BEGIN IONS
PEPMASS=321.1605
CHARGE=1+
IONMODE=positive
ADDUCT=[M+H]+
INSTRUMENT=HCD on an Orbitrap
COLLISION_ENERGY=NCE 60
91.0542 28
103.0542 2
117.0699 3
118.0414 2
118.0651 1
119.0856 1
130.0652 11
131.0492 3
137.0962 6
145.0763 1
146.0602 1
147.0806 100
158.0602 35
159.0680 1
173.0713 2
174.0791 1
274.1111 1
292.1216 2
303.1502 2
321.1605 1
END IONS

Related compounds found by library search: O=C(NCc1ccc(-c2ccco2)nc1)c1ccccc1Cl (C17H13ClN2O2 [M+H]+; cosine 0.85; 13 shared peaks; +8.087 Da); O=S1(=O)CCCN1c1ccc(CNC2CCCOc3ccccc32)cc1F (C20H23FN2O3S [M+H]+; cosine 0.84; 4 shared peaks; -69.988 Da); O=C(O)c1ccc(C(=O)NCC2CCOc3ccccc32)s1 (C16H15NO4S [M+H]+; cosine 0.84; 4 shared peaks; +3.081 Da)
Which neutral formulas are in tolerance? C17H21FN2O3 (-1.2 ppm), C11H22FN6O2P (+2.0 ppm), C20H20N2O2 (+2.3 ppm), C18H25O3P (-2.8 ppm), C19H25ClO2 (-3.4 ppm); 20 CHNOPSFCl formulas within 5 ppm
From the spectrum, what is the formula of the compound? C20H20N2O2
Substructure-indicative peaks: 91.0542 = benzyl/tropylium
Sum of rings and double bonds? 12
Which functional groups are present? amide, benzene ring, pyridine, furan
Proposed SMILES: CCCc1ccc(C(=O)NCc2ccc(-c3ccoc3)nc2)cc1
